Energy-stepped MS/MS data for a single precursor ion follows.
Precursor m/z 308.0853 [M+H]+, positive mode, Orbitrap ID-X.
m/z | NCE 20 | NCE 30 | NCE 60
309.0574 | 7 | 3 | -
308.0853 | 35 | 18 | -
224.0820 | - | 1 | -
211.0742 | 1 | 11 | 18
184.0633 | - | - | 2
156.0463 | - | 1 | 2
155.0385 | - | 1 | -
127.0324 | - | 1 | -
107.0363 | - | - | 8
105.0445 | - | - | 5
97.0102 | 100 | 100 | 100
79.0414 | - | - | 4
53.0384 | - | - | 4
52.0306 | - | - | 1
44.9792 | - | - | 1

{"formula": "C17H13N3OS", "smiles": "c1(NCc2cccs2)ccc2oc(-c3cccnc3)nc2c1"}
